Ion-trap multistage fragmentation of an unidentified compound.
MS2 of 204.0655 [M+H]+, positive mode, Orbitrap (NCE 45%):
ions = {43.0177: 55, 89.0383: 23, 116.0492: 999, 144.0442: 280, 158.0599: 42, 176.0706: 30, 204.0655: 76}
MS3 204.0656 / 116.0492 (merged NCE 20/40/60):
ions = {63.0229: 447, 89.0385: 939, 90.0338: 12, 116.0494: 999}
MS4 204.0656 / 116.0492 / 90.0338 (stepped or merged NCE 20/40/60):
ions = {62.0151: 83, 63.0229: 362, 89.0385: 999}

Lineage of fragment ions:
C11H10NO3+, minus C3H4O3 gives C8H6N+, minus C2H2 gives C6H4N+
- Molecular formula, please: C11H9NO3
- SMILES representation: Cc1oc(-c2ccccc2)nc1C(=O)O
